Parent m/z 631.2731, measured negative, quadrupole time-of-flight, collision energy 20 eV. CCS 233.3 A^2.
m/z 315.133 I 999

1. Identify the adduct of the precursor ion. [2M-H]-
2. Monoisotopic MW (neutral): 316.1399
3. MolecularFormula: C15H19F3N2O2
4. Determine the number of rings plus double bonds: 6
